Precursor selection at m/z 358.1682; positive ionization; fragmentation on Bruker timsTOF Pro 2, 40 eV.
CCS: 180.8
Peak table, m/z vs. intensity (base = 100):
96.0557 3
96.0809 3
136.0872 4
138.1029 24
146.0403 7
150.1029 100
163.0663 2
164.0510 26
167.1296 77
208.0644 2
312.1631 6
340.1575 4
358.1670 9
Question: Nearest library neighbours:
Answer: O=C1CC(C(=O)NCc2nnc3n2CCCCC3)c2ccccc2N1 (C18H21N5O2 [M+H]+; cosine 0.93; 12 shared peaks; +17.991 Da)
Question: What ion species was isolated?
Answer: [M+H]+
Question: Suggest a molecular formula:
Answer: C18H20FN5O2
Question: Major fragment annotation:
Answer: 167.1296 C8H15N4+; 164.0510 C9H7FNO+; 150.1029 C8H12N3+; 146.0403 C9H5FN+; 138.1029 C7H12N3+
Question: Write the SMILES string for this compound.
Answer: O=C1CC(C(=O)NCc2nnc3n2CCCCC3)c2ccc(F)cc2N1
